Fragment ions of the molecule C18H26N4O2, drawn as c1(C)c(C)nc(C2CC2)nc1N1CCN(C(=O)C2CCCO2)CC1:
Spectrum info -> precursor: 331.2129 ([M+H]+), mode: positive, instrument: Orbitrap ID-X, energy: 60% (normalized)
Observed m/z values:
M/Z,I
70.0647,149
71.0487,817
98.0596,669
165.1019,139
168.1016,247
190.1335,999
233.1759,448
331.2127,159
